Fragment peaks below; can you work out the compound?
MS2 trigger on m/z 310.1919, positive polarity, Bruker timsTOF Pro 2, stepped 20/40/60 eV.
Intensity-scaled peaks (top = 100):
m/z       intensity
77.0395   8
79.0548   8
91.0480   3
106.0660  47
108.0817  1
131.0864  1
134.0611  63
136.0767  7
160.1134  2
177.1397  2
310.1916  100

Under [M+H]+, neutral M equals 310.1919 - 1.0073 = 309.1846 Da.
Candidates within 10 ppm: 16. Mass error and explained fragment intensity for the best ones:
C19H23N3O +1.7 ppm, 98%
C16H24FN3O2 -2.0 ppm, 98%
C17H28NO2P -3.7 ppm, 96%
C18H28ClNO -4.3 ppm, 96%
C16H27N3OS -9.2 ppm, 98%
Tie-break: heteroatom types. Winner C19H23N3O (+1.7 ppm, RDBE 10); runner-up C16H24FN3O2 needs more element kinds.
Fragments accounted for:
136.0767 C8H10NO+, loss of C11H14N2
134.0611 C8H8NO+, loss of C11H16N2
106.0660 C7H8N+, loss of C12H16N2O
79.0548 C6H7+, loss of C13H17N3O
77.0395 C6H5+, loss of C13H19N3O; phenyl
Here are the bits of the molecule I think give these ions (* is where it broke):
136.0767 *C(=O)c1ccc(C)nc1C
134.0611 *C(=O)c1ccc(C)nc1C
106.0660 *c1ccc(C)nc1C
79.0548 *c1ccccc1
With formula C19H23N3O, the structure that explains the spectrum is Cc1ccc(C(=O)N2CC(CN)C(c3ccccc3)C2)c(C)n1.
